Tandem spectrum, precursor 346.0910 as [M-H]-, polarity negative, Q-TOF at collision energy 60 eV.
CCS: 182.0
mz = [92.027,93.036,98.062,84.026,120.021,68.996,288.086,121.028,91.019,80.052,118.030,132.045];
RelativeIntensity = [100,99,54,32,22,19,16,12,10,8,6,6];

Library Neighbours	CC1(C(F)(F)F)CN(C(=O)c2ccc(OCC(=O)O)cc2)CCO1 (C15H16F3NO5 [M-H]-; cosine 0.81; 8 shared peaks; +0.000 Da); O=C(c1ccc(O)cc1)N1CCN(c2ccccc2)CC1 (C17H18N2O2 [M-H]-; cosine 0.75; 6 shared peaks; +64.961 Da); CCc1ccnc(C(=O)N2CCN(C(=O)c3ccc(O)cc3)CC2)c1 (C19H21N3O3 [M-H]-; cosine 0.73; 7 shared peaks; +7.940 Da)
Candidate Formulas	C15H16F3NO5 (+0.6 ppm), C21H17NO2S (+0.8 ppm), C11H18N5O6P (-3.4 ppm), C13H21F4NOS2 (-5.2 ppm); 87 CHNOPSFCl formulas within 10 ppm
Formula	C15H16F3NO5
Precursor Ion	C15H15F3NO5-
Fragments	120.021 C7H4O2-; 98.062 C5H8NO-; 92.027 C6H4O-
Groups	carboxylic acid; amide; benzene ring; morpholine; trifluoromethyl
Smiles	c1(C(=O)N2CC(C)OC(C(F)(F)F)C2)ccc(OCC(=O)O)cc1
